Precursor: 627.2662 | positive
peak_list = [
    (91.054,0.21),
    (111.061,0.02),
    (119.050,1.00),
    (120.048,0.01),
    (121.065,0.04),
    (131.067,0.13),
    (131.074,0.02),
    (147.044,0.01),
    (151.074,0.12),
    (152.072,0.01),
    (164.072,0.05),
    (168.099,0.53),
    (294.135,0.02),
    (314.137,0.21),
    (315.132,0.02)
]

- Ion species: [2M+H]+
- So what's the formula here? C16H18F3NO2
- Give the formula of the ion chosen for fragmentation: C32H37F6N2O4+
- Which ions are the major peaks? 314.137 C16H19F3NO2+; 168.099 C7H13F3N+; 151.074 C7H10F3+; 131.067 C7H9F2+; 121.065 C8H9O+; 119.050 C8H7O+; 91.054 C7H7+
- Please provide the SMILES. C1CCC(NC(=O)C2Cc3ccccc3O2)C(C(F)(F)F)C1
- Which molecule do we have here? N-[2-(trifluoromethyl)cyclohexyl]-2,3-dihydro-1-benzofuran-2-carboxamide
- Instrument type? Bruker timsTOF Pro 2
- Which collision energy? 60 eV
- Collision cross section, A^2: 243.4
